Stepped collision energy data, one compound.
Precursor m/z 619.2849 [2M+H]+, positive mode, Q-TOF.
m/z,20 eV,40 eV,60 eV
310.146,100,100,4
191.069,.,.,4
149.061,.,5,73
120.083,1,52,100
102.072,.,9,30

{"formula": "C16H20FNO4", "smiles": "O=C(CCc1ccc2c(c1)OCCO2)N1CC(F)CC1CO"}
